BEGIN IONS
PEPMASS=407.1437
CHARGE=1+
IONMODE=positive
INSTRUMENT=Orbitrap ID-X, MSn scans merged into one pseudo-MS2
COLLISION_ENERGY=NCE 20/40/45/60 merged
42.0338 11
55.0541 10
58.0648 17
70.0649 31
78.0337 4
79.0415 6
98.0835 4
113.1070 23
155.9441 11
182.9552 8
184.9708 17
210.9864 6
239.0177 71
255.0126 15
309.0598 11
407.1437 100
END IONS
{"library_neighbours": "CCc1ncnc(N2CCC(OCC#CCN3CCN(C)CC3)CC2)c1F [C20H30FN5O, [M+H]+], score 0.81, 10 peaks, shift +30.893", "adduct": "[M+H]+", "formula": "C19H27BrN4O", "fragments": "239.0177 C10H12BrN2+; 184.9708 C6H6BrN2+; 113.1070 C6H13N2+; 70.0649 C4H8N+; 58.0648 C3H8N+", "smiles": "CN1CCN(CC#CCOC2CCN(c3ccncc3Br)CC2)CC1"}
